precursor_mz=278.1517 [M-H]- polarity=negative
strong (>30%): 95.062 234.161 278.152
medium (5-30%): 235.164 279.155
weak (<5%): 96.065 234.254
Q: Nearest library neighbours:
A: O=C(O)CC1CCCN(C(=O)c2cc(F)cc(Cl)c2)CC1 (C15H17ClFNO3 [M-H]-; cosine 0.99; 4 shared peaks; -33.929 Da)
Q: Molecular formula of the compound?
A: C14H21N3O3
Q: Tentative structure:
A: Cc1cc(C)n(CC(C)CNC(=O)C2(C(=O)O)CC2)n1
Q: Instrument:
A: Bruker timsTOF Pro 2
Q: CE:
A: 20 eV
Q: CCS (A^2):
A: 171.5
